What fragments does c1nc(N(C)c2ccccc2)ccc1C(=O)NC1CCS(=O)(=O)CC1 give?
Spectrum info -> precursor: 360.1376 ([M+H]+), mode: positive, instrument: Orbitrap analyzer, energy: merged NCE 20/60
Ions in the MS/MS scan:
106.0650 5 C7H8N+
107.0728 8 C7H9N+
168.0683 10
169.0761 8 C11H9N2+
183.0919 14 C12H11N2+
184.0996 8
185.1076 6 C12H13N2+
197.0710 29 C12H9N2O+
211.0868 45 C13H11N2O+
212.0822 50 C12H10N3O+
228.1136 38 C13H14N3O+
360.1372 100 C18H22N3O3S+
